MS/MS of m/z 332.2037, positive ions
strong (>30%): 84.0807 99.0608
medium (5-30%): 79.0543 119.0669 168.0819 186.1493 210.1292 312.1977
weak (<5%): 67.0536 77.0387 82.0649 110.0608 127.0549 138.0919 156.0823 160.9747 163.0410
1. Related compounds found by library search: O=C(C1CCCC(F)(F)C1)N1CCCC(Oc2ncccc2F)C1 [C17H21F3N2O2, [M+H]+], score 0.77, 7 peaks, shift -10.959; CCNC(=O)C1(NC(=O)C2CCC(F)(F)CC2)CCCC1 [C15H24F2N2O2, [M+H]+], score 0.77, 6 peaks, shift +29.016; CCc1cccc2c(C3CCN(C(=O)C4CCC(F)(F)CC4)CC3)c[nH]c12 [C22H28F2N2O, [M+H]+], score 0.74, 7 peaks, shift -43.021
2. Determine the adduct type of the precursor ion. [M+H]+
3. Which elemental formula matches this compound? C17H27F2NO3
4. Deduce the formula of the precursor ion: C17H28F2NO3+
5. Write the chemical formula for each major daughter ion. 168.0819 C9H11FNO+, 99.0608 C6H8F+, 84.0807 C5H10N+
6. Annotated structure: O=C(C1CCC(F)(F)CC1)N1CCC(OCC2CCOC2)CC1
7. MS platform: Bruker timsTOF Pro 2
8. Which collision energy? 40 eV
9. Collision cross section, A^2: 174.5
